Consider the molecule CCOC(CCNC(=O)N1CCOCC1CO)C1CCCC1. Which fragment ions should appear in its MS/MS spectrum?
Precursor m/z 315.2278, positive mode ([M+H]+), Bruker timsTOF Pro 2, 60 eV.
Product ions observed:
Dominant (>30%)	70.065 [C4H8N+]; 100.076 [C5H10NO+]; 118.087 [C5H12NO2+]; 144.066 [C6H10NO3+]
Intermediate (5-30%)	67.055 [C5H7+]; 68.050 [C4H6N+]; 70.029 [C3H4NO+]; 72.081 [C4H10N+]; 74.061 [C3H8NO+]; 79.055 [C6H7+]; 80.050 [C5H6N+]; 81.070 [C6H9+]; 82.066 [C5H8N+]; 86.061 [C4H8NO+]; 109.101 [C8H13+]; 114.056 [C5H8NO2+]
Collision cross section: 176.5
